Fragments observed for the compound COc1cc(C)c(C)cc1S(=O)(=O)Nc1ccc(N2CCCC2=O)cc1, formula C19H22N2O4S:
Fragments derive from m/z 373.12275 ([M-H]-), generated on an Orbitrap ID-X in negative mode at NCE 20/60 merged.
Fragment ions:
ProductMz | Abund | Ion
:-: | :-: | :-:
373.12212 | 100 | C19H21N2O4S-
357.09069 | 5 | C18H17N2O4S-
327.04570 | 11 | 
294.13674 | 3 | 
293.12836 | 33 | 
175.08673 | 9 | C10H11N2O-
174.07897 | 18 | C10H10N2O-
84.04479 | 16 | C4H6NO-
